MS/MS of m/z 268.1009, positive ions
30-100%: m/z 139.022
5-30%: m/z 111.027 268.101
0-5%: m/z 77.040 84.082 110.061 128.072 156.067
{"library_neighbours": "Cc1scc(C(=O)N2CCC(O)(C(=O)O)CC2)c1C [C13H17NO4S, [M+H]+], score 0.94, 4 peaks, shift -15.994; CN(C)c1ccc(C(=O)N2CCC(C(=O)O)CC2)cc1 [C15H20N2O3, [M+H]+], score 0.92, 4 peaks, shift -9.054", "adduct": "[M+H]+", "neutral_mass": "267.0929", "candidate_formulas": "C8H12F3N5O2 (-2.6 ppm), C13H17NO3S (+2.7 ppm), C9H16F2N3O2P (-4.5 ppm), C14H10FN5 (+6.0 ppm), C11H14FN5S (-6.6 ppm); 17 CHNOPSFCl formulas within 10 ppm", "formula": "C13H17NO3S", "diagnostic_ions": "84.082 = tetrahydropyridinium (piperidine type)", "smiles": "C(=O)(c1cc(C)sc1C)N1CCC(C(=O)O)CC1", "instrument": "Bruker timsTOF Pro 2", "collision_energy": "stepped 20/40/60 eV", "ccs": "160.9"}
